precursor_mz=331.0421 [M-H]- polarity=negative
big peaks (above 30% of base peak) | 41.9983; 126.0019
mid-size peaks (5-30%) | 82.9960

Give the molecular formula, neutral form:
C15H13ClN4OS
List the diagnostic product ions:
41.9983 = cyanate
Please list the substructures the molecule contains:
amide, benzene ring, thiophene, aryl chloride
Translate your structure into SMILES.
c1cccc(Cn2cc(CNC(=O)c3cccs3)nn2)c1Cl
MS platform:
Orbitrap ID-X
Which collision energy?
NCE 30%
